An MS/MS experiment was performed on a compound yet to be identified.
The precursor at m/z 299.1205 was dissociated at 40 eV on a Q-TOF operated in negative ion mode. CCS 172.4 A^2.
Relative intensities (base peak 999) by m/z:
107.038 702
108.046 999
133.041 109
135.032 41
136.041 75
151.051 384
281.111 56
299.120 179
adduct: [M-H]-
precursor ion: C17H16FN2O2-
formula: C17H17FN2O2
smiles: Cc1cc(=O)c(C(=O)N2Cc3cc(F)ccc3CC2C)c[nH]1
